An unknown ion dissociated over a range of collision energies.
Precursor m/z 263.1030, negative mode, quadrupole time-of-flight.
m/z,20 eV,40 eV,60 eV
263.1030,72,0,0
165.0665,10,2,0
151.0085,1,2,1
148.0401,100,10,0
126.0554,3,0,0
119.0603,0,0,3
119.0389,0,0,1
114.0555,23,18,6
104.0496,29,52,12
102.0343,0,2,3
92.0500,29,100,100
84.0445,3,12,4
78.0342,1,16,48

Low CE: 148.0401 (C8H6NO2-) most intense. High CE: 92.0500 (C6H6N-) most intense.
Ion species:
[M-H]-
For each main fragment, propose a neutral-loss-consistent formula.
148.0401 C8H6NO2-; 114.0555 C5H8NO2-; 104.0496 C7H6N-; 92.0500 C6H6N-; 84.0445 C4H6NO-; 78.0342 C5H4N-
Give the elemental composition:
C13H16N2O4
Give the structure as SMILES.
O=C(NC(Cc1ccncc1)C(=O)O)C1CCOC1
